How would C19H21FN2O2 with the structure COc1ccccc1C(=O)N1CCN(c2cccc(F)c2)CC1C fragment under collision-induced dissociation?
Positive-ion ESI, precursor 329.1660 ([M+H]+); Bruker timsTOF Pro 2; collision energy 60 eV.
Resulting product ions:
m/z,интенсивность,отнесение
77.0400,74,
79.0554,6,
92.0269,34,
105.0344,6,
120.0217,9,
135.0449,100,C8H7O2+
Collision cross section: 178.7
